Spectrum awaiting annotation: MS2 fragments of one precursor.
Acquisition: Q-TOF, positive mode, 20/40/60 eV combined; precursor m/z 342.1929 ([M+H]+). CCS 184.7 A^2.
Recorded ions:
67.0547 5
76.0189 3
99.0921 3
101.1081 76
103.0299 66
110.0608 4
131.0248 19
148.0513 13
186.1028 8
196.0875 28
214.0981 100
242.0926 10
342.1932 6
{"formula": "C18H23N5O2", "groups": "amide, tertiary amine, nitrile, pyridine, piperazine", "smiles": "CN1CCN(C(=O)C2(NC(=O)c3ccc(C#N)cn3)CCCC2)CC1"}
